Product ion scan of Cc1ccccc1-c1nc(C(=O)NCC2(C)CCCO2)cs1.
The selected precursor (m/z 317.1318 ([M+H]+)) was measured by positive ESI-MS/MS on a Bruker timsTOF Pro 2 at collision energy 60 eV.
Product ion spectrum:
**Major [> 30 %]** 174.038, 147.027, 202.033, 140.051, 130.066, 116.051
**Moderate [5–30 %]** 173.031, 141.057, 134.019, 117.058, 142.066, 115.055, 159.015, 84.975, 103.055, 91.055
Collision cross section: 177.4
